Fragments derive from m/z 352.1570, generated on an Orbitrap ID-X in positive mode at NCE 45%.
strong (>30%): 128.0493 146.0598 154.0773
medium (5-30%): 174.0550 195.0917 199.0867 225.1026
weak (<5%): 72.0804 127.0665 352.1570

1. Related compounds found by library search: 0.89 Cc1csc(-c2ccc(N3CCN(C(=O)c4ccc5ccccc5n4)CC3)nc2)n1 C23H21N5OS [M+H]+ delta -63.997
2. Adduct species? [M+H]+
3. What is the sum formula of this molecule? C19H18FN5O
4. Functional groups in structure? amide; benzene ring; pyridine; piperazine; pyrimidine; aryl fluoride
5. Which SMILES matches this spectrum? Cc1ncnc(N2CCN(C(=O)c3nccc4ccccc34)CC2)c1F
